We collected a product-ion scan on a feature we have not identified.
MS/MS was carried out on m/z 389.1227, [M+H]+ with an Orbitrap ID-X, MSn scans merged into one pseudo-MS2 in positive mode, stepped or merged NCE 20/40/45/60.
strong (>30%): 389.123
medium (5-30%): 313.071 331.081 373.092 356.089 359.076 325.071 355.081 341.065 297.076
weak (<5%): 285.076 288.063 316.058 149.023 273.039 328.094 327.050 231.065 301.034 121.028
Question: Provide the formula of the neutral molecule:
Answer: C20H20O8
Question: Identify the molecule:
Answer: Artemetin
Question: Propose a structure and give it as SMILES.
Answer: c1(-c2ccc(OC)c(OC)c2)oc2cc(OC)c(OC)c(O)c2c(=O)c1OC
